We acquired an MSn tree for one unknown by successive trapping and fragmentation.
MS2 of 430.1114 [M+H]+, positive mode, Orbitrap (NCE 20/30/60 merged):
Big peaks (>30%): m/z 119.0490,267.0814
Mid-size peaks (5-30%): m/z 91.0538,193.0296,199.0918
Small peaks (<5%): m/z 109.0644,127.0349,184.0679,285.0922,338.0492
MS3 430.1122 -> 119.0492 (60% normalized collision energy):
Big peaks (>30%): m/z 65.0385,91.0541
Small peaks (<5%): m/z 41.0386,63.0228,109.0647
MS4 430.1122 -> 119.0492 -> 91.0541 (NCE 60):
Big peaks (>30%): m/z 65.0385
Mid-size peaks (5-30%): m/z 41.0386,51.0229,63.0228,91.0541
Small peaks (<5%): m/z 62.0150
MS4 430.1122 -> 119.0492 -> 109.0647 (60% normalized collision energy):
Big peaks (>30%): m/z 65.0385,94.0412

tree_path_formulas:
C22H21FNO5S+ -(C14H14FNO4S)-> C8H7O+ -(CO)-> C7H7+
Question: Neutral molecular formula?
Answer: C22H20FNO5S
Question: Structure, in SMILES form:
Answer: Cc1ccc(C(O)=C2C(=O)C(=O)N(C3CCS(=O)(=O)C3)C2c2ccccc2F)cc1
